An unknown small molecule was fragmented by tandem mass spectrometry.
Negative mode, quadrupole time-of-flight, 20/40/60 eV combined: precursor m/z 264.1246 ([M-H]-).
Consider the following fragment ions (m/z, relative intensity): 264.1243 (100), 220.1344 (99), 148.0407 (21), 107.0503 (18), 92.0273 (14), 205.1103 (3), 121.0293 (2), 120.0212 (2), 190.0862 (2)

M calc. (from [M-H]-): 264.1246 + 1.0073 = 265.1319 Da
10 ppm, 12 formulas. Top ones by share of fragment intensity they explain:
C7H19N7O2S -0.8 ppm, 96%
C14H19NO4 +1.8 ppm, 100%
C11H20FNO5 -2.5 ppm, 61%
C9H20ClN5O2 +5.0 ppm, 74%
C8H20N5O3P +5.7 ppm, 85%
Of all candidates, C14H19NO4 explains the product ions best (+1.8 ppm, RDBE 6).
The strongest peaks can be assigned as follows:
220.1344 C13H18NO2-, loss of carbon dioxide (CO2)
205.1103 C12H15NO2-, loss of C2H3O2
148.0407 C8H6NO2-, loss of C6H12O2
107.0503 C7H7O-, loss of C7H11NO3
92.0273 C6H4O-, loss of C8H14NO3
Name: 2-[(4-methoxyphenyl)formamido]-3,3-dimethylbutanoic acid; Formula: C14H19NO4; SMILES: COc1ccc(C(=O)NC(C(=O)O)C(C)(C)C)cc1
